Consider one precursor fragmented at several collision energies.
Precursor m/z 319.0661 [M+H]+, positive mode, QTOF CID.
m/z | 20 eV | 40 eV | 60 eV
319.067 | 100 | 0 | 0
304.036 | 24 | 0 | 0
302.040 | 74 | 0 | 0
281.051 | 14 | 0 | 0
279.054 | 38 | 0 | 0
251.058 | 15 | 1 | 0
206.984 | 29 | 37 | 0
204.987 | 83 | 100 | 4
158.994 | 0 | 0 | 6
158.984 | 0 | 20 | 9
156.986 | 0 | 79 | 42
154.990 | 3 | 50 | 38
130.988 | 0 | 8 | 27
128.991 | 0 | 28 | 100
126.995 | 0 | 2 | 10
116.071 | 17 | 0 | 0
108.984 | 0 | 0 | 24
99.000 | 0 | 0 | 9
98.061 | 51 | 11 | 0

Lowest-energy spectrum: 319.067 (C13H14ClF2N2O3+) on top. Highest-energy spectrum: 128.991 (C6H3ClF+) on top.
fragments: 302.040 C13H11ClF2NO3+; 279.054 C13H12ClN2O3+; 251.058 C12H12ClN2O2+; 204.987 C8H4ClF2O2+; 154.990 C7H4ClO2+; 128.991 C6H3ClF+; 126.995 C6H4ClO+; 108.984 C6H2Cl+
formula: C13H13ClF2N2O3
smiles: O=C1CCC(NC(=O)c2cc(Cl)ccc2OC(F)F)CN1
